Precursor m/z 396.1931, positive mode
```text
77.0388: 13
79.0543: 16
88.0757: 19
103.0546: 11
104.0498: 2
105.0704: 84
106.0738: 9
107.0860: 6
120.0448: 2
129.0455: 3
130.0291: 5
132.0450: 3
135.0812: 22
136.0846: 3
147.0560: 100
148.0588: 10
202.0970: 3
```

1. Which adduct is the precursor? [M+H]+
2. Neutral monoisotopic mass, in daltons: 395.1845
3. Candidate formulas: C19H26FN3O5 (+0.4 ppm), C14H29F4N3O3S (-1.9 ppm), C22H25N3O4 (+3.3 ppm); 82 CHNOPSFCl formulas within 10 ppm
4. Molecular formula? C22H25N3O4
5. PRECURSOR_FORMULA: C22H26N3O4+
6. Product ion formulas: 147.0560 C8H7N2O+, 135.0812 C9H11O+, 107.0860 C8H11+, 105.0704 C8H9+, 103.0546 C8H7+, 88.0757 C4H10NO+, 79.0543 C6H7+, 77.0388 C6H5+
7. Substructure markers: 77.0388 = phenyl
8. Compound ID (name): 2-(2-methoxy-5-methylphenyl)-N-(2-methoxyethyl)-N-[(4-oxo-3,4-dihydroquinazolin-2-yl)methyl]acetamide
9. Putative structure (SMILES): COCCN(Cc1nc2ccccc2c(=O)[nH]1)C(=O)Cc1cc(C)ccc1OC
10. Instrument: Bruker timsTOF Pro 2
11. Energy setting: 60 eV
12. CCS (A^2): 186.6
